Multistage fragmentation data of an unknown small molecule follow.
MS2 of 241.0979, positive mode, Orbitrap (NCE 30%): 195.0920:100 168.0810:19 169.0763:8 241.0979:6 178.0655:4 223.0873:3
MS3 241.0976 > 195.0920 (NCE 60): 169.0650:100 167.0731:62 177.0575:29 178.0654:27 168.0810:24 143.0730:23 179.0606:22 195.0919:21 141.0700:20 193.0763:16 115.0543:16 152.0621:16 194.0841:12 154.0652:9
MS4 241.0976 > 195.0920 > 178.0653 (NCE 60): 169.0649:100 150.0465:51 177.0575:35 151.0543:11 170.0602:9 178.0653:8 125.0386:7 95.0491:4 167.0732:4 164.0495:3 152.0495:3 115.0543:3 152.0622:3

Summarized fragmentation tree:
C14H13N2O2+ -(CH2O2)-> C13H11N2+ -(H3N)-> C13H8N+
Adduct: [M+H]+
Formula: C14H12N2O2
Smiles: Nc1ccc(C=Cc2cccc(C(=O)O)n2)cc1
